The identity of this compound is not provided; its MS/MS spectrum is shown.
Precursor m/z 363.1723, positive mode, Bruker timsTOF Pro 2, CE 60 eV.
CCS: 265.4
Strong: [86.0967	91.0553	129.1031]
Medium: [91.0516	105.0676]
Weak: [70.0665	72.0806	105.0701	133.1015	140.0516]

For [M+Na]+ the neutral molecule weighs 363.1723 - 22.9892 = 340.1831.
39 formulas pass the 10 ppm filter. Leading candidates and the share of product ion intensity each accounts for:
C12H23F3N6O2 -1.1 ppm, 98%
C15H22F2N6O +2.2 ppm, 100%
C17H28N2O3S +3.0 ppm, 100%
C14H24N6O4 -8.3 ppm, 99%
C17H25FN2O4 +9.5 ppm, 100%
Equally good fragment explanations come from C17H28N2O3S and C15H22F2N6O. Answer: C17H28N2O3S, with +3.0 ppm error and RDBE 5.
Fragment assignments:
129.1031 C6H13N2O+, loss of C11H15NaO2S
86.0967 C5H12N+, loss of C12H16NNaO3S
The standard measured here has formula C17H28N2O3S and structure CCN(C(=O)NCC(C)(C)c1ccccc1)C(C)CS(C)(=O)=O.
